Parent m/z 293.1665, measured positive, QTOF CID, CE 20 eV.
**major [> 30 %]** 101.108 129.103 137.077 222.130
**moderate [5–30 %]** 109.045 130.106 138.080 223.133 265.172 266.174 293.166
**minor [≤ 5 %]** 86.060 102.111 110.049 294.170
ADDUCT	[M+H]+
NEUTRAL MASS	292.1587
FORMULA	C16H21FN2O2
SMILES	CCC(C(=O)N1CCCNC(=O)C1C)c1ccc(F)cc1
